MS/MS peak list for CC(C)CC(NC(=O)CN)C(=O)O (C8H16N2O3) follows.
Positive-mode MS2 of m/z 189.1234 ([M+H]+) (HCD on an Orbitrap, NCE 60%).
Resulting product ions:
**major (30-100%)** 44.0493 86.0960
**moderate (5-30%)** 41.0384 43.0540
